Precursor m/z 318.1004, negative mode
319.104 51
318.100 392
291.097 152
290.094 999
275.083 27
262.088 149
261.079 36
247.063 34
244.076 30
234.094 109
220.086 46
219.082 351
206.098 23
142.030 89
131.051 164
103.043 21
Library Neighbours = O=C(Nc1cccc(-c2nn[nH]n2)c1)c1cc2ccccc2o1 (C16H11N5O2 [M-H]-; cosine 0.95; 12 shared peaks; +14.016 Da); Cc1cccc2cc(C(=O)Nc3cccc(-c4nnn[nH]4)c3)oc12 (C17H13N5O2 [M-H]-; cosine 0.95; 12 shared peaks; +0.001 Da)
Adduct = [M-H]-
Neutral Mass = 319.1069
Formula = C17H13N5O2
Fragments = 234.094 C16H12NO-; 142.030 C9H4NO-; 131.051 C9H7O-
Smiles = Cc1ccc2oc(C(=O)Nc3cccc(-c4nnn[nH]4)c3)cc2c1
Instrument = Bruker timsTOF Pro 2
Collision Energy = 20/40/60 eV combined
Ccs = 187.4
